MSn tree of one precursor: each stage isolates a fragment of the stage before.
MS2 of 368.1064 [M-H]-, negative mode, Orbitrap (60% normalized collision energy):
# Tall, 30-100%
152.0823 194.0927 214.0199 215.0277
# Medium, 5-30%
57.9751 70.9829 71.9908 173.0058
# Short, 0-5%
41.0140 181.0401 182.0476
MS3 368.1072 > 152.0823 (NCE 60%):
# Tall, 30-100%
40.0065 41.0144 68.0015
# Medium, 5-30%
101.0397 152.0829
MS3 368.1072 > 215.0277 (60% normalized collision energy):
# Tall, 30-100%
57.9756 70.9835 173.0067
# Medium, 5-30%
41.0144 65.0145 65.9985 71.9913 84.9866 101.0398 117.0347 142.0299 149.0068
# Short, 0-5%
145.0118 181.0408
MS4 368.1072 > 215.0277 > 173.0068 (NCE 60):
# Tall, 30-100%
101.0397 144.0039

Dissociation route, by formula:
C19H18N3O3S- -(C8H11NO2)-> C11H7N2OS- -(CH2N2)-> C10H5OS-
- Give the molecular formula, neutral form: C19H19N3O3S
- SMILES: CC(=O)N1CCC(C(=O)Nc2nc(-c3cc4ccccc4o3)cs2)CC1
